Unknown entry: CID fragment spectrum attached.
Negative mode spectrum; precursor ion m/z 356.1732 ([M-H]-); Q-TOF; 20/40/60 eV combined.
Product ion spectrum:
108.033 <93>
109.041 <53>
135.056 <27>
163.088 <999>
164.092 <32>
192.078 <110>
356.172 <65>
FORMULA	C18H23N5O3
NAME	N-(5-methyl-1,2-oxazol-3-yl)-3-{[2-(pyrrolidin-1-yl)pyridin-3-yl]oxy}pyrrolidine-1-carboxamide
SMILES	Cc1cc(NC(=O)N2CCC(Oc3cccnc3N3CCCC3)C2)no1
